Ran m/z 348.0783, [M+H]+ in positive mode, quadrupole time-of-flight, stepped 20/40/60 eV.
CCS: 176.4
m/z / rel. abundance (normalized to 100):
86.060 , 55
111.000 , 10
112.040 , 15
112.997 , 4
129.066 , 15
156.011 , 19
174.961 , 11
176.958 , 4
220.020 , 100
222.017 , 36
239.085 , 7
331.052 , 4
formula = C13H18ClN3O4S
smiles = NC(=O)CCCNC(=O)NCCS(=O)(=O)c1ccc(Cl)cc1
name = 4-({[2-(4-chlorobenzenesulfonyl)ethyl]carbamoyl}amino)butanamide
